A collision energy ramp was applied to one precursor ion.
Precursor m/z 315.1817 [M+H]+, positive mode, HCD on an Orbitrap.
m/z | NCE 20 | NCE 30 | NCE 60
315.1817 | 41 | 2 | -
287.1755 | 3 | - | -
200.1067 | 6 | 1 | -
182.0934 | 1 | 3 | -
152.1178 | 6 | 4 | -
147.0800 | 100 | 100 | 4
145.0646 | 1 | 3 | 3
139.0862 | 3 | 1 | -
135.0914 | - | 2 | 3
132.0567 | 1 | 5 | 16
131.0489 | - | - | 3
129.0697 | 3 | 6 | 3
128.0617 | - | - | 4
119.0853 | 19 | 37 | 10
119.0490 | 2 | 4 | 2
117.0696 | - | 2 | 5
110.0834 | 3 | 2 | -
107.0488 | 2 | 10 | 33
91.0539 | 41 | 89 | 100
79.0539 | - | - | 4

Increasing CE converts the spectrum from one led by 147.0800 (C10H11O+) to one led by 91.0539 (C7H7+).
Product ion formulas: 147.0800 C10H11O+, 119.0853 C9H11+, 107.0488 C7H7O+, 91.0539 C7H7+
Write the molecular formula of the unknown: C17H22N4O2
Suggested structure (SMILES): c1ccc(OC2CC2)c(Cn2cc(CN3CCOCC3)nn2)c1
